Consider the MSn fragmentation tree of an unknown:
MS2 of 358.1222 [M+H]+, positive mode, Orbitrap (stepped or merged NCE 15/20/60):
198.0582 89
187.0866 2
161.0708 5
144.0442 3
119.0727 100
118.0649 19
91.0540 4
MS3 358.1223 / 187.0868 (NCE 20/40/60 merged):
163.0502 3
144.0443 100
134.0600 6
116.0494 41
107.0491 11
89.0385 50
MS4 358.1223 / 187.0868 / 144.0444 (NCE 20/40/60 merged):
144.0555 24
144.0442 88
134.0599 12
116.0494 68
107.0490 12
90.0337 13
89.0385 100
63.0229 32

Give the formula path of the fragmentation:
C18H20N3O3S+, minus C7H9NO2S gives C11H11N2O+, minus C2H5N gives C9H6NO+
Which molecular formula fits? C18H19N3O3S
What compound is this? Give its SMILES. CC(NC(=O)c1cccc(CC#N)c1)c1ccccc1NS(C)(=O)=O
